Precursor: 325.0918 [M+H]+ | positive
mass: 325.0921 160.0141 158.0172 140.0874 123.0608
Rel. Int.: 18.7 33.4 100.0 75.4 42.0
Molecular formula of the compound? C16H15ClF2N2O
Ion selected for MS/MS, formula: C16H16ClF2N2O+
Tentative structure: O=C(CNc1ccc(Cl)cc1F)NCCc1ccc(F)cc1
Which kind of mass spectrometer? Bruker timsTOF Pro 2
CE: 20 eV
CCS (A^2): 172.6
